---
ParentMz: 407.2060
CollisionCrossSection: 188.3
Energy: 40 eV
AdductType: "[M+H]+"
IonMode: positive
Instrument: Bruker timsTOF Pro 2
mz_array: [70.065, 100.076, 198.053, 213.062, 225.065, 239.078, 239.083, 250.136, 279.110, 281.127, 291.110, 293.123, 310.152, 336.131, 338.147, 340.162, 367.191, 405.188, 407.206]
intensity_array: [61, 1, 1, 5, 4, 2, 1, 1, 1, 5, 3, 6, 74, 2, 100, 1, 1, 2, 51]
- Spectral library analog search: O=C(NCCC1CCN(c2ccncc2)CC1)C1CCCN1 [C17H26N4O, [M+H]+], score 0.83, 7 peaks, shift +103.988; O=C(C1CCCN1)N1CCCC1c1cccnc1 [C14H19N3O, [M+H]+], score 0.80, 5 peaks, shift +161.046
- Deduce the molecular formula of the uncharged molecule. C21H25F3N4O
- Structural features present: amide, secondary amine, benzene ring, pyridine, piperidine, pyrrolidine, trifluoromethyl
- Can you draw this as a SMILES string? O=C(NCC1CCCN(c2cc(C(F)(F)F)nc3ccccc23)C1)C1CCCN1
